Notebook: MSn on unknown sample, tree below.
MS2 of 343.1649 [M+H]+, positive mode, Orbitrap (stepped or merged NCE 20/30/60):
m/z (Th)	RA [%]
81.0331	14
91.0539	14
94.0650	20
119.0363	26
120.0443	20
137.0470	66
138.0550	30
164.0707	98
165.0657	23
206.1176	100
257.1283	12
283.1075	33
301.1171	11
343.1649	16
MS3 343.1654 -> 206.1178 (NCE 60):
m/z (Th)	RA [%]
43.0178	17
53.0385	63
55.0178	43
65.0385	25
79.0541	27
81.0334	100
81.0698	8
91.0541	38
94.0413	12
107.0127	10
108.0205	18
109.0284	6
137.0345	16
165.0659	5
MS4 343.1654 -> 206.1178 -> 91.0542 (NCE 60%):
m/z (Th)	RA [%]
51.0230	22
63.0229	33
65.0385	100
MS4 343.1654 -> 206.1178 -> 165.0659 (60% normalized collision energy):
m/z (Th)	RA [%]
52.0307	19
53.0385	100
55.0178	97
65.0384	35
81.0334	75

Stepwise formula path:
C19H23N2O4+ -(C7H7NO2)-> C12H16NO2+ -(C5H9NO2)-> C7H7+
FORMULA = C19H22N2O4
SMILES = CCOc1cc(C=NNc2ccccc2C(=O)O)ccc1OC(C)C
